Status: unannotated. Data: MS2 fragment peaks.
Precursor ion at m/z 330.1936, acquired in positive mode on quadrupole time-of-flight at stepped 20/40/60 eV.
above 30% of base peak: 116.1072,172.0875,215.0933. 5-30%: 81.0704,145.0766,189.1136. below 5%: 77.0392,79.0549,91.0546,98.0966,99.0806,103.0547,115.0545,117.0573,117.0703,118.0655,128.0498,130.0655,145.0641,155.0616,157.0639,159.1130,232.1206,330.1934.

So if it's [M+H]+, the molecule itself is 330.1936 - 1.0073 = 329.1863 Da.
Even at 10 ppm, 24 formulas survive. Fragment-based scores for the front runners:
C15H28N3O3P -1.5 ppm, 34%
C17H23N5O2 +3.5 ppm, 97%
C17H31NOS2 +4.9 ppm, 42%
C22H23N3 -8.7 ppm, 60%
C17H23N5O2 accounts for m/z 116.1072 as C6H14NO+, something the runner-up C22H23N3 cannot do.
Fragments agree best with C17H23N5O2, which has 9 rings plus double bonds and a +3.5 ppm error.
What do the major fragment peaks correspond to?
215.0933 C11H11N4O+, loss of C6H13NO
189.1136 C10H13N4+, loss of C7H11NO2
172.0875 C10H10N3+, loss of C7H14N2O2
116.1072 C6H14NO+, loss of C11H10N4O
81.0704 C6H9+, loss of C11H15N5O2
Substructure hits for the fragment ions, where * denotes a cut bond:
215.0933 *C(=O)NC(C)c1cccc(-n2cncn2)c1
189.1136 *NC(C)c1cccc(-n2cncn2)c1
172.0875 *C(C)c1cccc(-n2cncn2)c1
116.1072 *NC1(CO)CCCC1
It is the C17H23N5O2 compound drawn as CC(NC(=O)NC1(CO)CCCC1)c1cccc(-n2cncn2)c1.
